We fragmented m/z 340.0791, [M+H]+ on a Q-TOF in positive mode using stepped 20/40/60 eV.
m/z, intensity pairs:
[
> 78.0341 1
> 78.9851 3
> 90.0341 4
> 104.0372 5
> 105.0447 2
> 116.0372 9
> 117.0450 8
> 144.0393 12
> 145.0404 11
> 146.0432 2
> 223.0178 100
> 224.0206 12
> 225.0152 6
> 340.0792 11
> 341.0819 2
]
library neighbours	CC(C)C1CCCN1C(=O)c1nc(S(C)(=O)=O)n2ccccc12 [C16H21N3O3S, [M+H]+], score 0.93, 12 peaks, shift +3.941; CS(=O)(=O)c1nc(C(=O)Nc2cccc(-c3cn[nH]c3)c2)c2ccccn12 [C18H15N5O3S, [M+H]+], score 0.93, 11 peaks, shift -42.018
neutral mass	339.0711
formula	C14H17N3O3S2
fragments	223.0178 C9H7N2O3S+, 145.0404 C8H5N2O+, 117.0450 C7H5N2+, 116.0372 C7H4N2+, 78.9851 CH3O2S+
smiles	S(C)(=O)(=O)c1nc(C(=O)N2CCCSCC2)c2ccccn12
